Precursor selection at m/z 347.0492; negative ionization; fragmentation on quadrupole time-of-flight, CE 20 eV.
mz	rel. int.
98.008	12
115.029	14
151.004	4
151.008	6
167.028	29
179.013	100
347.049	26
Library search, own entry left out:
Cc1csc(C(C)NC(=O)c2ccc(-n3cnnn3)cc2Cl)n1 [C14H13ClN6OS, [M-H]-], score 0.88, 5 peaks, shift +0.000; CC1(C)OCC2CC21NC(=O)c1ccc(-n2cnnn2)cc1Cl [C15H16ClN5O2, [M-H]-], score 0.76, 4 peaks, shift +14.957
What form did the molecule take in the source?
[M-H]-
Which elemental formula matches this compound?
C14H13ClN6OS
Parent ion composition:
C14H12ClN6OS-
Which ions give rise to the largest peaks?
179.013 C7H4ClN4-, 167.028 C9H8ClO-, 98.008 C4H4NS-
Structure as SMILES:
Cc1cnc(C(C)NC(=O)c2ccc(-n3cnnn3)cc2Cl)s1
